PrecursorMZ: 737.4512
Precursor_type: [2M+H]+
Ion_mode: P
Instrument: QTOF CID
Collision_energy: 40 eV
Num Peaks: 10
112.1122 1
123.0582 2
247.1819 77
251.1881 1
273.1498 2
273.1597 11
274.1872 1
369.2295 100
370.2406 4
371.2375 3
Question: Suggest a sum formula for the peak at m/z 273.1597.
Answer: C16H21N2O2+
Question: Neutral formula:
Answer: C21H28N4O2
Question: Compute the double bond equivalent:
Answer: 10
Question: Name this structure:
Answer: rac-N-{2-[(3R,4R)-1-(5-ethyl-1H-pyrazole-4-carbonyl)-4-methylpyrrolidin-3-yl]ethyl}-2-phenylacetamide
Question: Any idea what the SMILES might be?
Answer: CCc1[nH]ncc1C(=O)N1CC(C)C(CCNC(=O)Cc2ccccc2)C1
